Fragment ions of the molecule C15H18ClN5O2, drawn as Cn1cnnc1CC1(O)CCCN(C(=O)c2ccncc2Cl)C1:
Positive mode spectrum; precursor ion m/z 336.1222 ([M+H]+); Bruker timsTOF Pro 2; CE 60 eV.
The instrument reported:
- big peaks [30-100%]: 111.995, 139.990
- mid-size peaks [5-30%]: 76.019, 84.984
- small peaks [0-5%]: 98.072, 134.072, 148.087, 150.103
